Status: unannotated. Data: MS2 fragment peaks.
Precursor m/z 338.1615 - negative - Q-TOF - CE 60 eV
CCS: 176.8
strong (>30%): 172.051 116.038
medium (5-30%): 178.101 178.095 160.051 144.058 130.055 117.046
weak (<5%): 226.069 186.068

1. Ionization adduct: [M-H]-
2. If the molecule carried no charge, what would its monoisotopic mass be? 339.1695
3. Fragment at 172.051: C9H6N3O-
4. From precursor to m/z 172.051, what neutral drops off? C9H14N2O
5. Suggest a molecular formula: C18H21N5O2
6. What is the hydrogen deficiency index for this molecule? 11
7. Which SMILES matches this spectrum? COc1c(C2CCCN2C(=O)c2cccc3[nH]ncc23)c(C)nn1C
